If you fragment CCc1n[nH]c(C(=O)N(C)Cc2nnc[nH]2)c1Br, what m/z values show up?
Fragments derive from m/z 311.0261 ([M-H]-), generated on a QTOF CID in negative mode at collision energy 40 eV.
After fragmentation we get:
mz 172.972 intensity 100 = C5H6BrN2-
mz 78.918 intensity 68 = Br-
mz 117.929 intensity 35
mz 229.993 intensity 20 = C7H9BrN3O-
mz 93.045 intensity 4 = C5H5N2-
Ion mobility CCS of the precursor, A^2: 171.2
